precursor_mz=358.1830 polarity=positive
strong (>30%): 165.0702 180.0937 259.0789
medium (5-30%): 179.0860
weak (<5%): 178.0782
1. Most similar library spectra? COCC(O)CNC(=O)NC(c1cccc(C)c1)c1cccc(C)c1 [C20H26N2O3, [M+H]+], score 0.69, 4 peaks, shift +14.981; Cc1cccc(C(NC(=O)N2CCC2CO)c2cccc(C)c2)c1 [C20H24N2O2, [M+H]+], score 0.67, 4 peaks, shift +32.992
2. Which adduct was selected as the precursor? [M+H]+
3. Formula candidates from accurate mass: C21H27NO2S (-1.5 ppm), C18H25F2NO4 (+1.6 ppm), C13H29ClFN5OS (-2.3 ppm), C15H32ClNO4S (+4.7 ppm); 24 CHNOPSFCl formulas within 5 ppm
4. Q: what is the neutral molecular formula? C21H27NO2S
5. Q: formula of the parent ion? C21H28NO2S+
6. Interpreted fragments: 259.0789 C15H15O2S+, 180.0937 C14H12+, 179.0860 C14H11+, 178.0782 C14H10+
7. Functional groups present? sulfone; secondary amine; benzene ring
8. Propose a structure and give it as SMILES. Cc1ccc(C(NC2CCCCC2)c2cccc(S(C)(=O)=O)c2)cc1
9. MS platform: Orbitrap ID-X
10. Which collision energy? NCE 15/20/30/60 merged
